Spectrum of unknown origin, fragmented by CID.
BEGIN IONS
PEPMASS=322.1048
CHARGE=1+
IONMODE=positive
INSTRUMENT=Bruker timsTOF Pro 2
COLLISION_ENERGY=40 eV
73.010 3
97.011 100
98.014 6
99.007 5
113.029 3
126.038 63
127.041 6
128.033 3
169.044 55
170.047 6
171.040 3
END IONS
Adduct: [M+H]+
Formula: C15H19N3OS2
Smiles: Cc1csc(CCNC(=O)N(Cc2cccs2)C2CC2)n1
